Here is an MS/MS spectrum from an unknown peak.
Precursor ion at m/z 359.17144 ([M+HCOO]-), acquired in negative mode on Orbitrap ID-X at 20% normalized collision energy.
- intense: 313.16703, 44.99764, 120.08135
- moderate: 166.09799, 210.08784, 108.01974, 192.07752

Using [M+HCOO]-, the arithmetic 359.17144 - 44.9982 gives 314.1732 Da for M.
Only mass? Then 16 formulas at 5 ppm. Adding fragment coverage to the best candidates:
C13H27FO7 -2.7 ppm, 66%
C17H22N4O2 -3.3 ppm, 100%
C8H24FN8O2P -3.7 ppm, 68%
C9H24ClFN8O -4.2 ppm, 66%
Fragments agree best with C17H22N4O2, which has 9 rings plus double bonds and a -3.3 ppm error.
Taking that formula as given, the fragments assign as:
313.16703 C17H21N4O2-, loss of formic acid from the adduct (CH2O2)
192.07752 C9H10N3O2-, loss of C9H13NO2
166.09799 C8H12N3O-, loss of C10H11NO3
120.08135 C8H10N-, loss of C10H13N3O4
108.01974 C4H2N3O-, loss of C14H21NO3
Substructure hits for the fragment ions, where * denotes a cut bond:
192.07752 *C(=O)Nc1cnn(C2CCOCC2)c1
166.09799 *Nc1cnn(C2CCOCC2)c1
120.08135 *Nc1ccc(C)c(C)c1
108.01974 *C(=O)Nc1cnn(*)c1
Structure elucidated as Cc1cc(NC(=O)Nc2cnn(C3CCOCC3)c2)ccc1C; its formula is C17H22N4O2.
